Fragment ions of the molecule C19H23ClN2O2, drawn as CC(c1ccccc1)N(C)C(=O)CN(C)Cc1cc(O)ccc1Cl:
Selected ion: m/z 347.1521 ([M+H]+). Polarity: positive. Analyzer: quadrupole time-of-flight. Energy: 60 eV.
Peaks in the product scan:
Strong (over 30%): 141.010 [C7H6ClO+]
Medium (5 to 30%): 77.039 [C6H5+] 105.070 [C8H9+] 113.016 [C6H6Cl+]
Weak (up to 5%): 79.055 [C6H7+] 103.054 [C8H7+]
